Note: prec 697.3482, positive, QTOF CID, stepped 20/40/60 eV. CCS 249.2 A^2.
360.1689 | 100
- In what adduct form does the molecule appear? [2M+Na]+
- what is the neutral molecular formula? C20H23N3O2
- Which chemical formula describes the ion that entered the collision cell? C40H46N6NaO4+
